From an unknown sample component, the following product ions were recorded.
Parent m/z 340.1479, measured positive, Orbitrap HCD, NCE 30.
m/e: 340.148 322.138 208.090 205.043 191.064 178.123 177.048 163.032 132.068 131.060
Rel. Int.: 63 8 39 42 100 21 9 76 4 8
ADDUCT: [M+H]+
FORMULA: C19H21N3OS
GROUPS: amide; benzene ring; thiophene; imidazole
SMILES: Cn1cc(-c2cccs2)nc1CCNC(=O)CCc1ccccc1
